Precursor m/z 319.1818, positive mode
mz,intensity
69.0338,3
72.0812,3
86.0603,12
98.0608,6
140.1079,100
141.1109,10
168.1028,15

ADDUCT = [M+H]+
CANDIDATE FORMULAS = C10H25ClF2N6O (-0.4 ppm), C18H23FN2O2 (+0.5 ppm), C15H24F2N2O3 (-3.1 ppm), C13H26N4O3S (+6.2 ppm); 24 CHNOPSFCl formulas within 10 ppm
FORMULA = C18H23FN2O2
DIAGNOSTIC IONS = 72.0812 = valine immonium
SMILES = CC(C)C(C(=O)NC1CC1c1ccc(F)cc1)N1CCCC1=O
NAME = N-[2-(4-fluorophenyl)cyclopropyl]-3-methyl-2-(2-oxopyrrolidin-1-yl)butanamide
INSTRUMENT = Bruker timsTOF Pro 2
COLLISION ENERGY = stepped 20/40/60 eV
CCS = 180.9
